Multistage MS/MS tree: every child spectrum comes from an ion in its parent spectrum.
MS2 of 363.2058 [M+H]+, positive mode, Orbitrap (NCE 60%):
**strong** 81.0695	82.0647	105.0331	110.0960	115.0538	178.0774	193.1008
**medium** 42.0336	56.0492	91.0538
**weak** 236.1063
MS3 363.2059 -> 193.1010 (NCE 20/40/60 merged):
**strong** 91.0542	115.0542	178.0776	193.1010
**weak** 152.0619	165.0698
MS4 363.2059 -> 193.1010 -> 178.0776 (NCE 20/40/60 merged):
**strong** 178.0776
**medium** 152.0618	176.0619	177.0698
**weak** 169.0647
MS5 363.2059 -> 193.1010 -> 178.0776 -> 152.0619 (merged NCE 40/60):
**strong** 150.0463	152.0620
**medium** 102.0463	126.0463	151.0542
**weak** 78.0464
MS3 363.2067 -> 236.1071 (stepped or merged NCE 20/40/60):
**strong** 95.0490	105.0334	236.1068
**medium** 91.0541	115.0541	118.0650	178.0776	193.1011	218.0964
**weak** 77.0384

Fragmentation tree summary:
C23H27N2O2+ -(C8H14N2O2)-> C15H13+ -(CH3)-> C14H10+ -(C2H2)-> C12H8+
C23H27N2O2+ -(C7H13NO)-> C16H14NO+
Q: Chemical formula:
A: C23H26N2O2
Q: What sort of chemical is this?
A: 1-phenyltetrahydroisoquinolines
Q: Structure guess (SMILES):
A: C1CN2CCC1C(OC(=O)N1CCc3ccccc3C1c1ccccc1)C2
Q: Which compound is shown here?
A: Solifenacin
